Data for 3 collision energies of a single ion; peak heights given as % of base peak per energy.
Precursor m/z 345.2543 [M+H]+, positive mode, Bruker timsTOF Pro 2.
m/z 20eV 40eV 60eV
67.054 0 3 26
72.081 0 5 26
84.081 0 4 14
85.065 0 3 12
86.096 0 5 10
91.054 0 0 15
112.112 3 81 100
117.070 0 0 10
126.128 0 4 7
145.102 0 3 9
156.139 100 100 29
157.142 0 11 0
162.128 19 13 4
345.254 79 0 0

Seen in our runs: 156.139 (C9H18NO+) tops the low-energy scan, 112.112 (C7H14N+) tops the high-energy scan.
FRAGMENTS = 162.128 C11H16N+, 156.139 C9H18NO+, 117.070 C9H9+, 112.112 C7H14N+, 91.054 C7H7+, 85.065 C5H9O+, 84.081 C5H10N+, 72.081 C4H10N+
FORMULA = C21H32N2O2
SMILES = CC(C)C(NC1CCOCC1)C(=O)N1CC(c2ccccc2)CC1C
